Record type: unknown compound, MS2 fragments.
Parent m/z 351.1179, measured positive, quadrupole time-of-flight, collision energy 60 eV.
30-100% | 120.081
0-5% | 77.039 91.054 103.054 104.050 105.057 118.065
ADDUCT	[M+H]+
FORMULA	C17H19FN2O3S
GROUPS	methoxy, aniline nitrogen, sulfonamide, benzene ring, piperazine, aryl fluoride
SMILES	COc1ccc(F)cc1S(=O)(=O)N1CCN(c2ccccc2)CC1
